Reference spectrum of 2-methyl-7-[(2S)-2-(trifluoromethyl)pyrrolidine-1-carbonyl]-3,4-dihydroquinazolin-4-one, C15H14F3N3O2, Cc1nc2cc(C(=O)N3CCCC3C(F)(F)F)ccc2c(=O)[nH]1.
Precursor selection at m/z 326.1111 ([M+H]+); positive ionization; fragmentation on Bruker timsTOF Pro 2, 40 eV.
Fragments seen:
326.1119,100 "C15H15F3N3O2+";160.0640,22;187.0520,18 "C10H7N2O2+";230.0933,13 "C12H12N3O2+";189.0673,8 "C10H9N2O2+";159.0562,7;285.0858,6;278.1108,6;118.0294,3;202.0982,3
